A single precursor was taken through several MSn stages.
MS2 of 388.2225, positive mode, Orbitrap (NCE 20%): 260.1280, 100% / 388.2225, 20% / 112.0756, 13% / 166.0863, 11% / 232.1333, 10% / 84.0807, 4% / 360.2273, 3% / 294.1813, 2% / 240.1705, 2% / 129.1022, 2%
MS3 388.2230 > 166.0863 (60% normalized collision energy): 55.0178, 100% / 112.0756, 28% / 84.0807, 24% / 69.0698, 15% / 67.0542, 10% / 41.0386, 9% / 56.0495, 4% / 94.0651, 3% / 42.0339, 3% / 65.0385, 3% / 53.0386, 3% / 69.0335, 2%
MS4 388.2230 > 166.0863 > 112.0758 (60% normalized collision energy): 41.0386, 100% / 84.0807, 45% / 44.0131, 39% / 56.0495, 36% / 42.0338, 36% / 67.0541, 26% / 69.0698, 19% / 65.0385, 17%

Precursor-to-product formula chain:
C21H30N3O4+ -(C12H18N2O2)-> C9H12NO2+ -(C3H2O)-> C6H10NO+
Adduct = [M+H]+
Formula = C21H29N3O4
Smiles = CC1(C)C(=O)NCCN1C(=O)C1CCCN(C(=O)CCOc2ccccc2)C1
